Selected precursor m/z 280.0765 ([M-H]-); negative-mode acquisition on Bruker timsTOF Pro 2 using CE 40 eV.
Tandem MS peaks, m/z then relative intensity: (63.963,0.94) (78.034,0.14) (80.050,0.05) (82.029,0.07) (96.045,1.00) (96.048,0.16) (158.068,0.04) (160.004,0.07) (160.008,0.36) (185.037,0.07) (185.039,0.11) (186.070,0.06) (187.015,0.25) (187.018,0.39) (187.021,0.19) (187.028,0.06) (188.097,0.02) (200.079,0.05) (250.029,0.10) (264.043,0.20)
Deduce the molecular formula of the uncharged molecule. C12H15N3O3S
What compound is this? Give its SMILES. Cc1noc(C)c1S(=O)(=O)NC(C)c1ccccn1
Putative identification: 3,5-dimethyl-N-[1-(pyridin-2-yl)ethyl]-1,2-oxazole-4-sulfonamide
